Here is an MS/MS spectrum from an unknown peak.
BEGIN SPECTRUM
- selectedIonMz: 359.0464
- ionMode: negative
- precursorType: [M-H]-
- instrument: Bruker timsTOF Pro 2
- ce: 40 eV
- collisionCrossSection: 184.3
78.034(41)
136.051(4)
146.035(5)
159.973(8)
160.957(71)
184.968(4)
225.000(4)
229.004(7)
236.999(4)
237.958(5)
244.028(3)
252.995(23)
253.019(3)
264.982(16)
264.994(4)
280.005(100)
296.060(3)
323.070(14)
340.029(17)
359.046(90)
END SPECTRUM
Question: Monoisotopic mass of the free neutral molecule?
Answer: 360.0545
Question: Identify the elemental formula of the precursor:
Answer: C17H13Cl2N4O-
Question: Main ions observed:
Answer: 280.005 C12H8Cl2N3O-, 252.995 C11H7Cl2N2O-, 78.034 C5H4N-
Question: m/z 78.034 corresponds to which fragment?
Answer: C5H4N-
Question: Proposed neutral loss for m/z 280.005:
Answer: C5H5N
Question: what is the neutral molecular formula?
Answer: C17H14Cl2N4O
Question: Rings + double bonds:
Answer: 12
Question: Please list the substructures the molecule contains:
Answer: amide; benzene ring; pyridine; pyrazole; aryl chloride
Question: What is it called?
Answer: N-[1-(3,4-dichlorophenyl)-3,4-dimethyl-1H-pyrazol-5-yl]pyridine-3-carboxamide
Question: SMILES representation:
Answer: Cc1nn(-c2ccc(Cl)c(Cl)c2)c(NC(=O)c2cccnc2)c1C
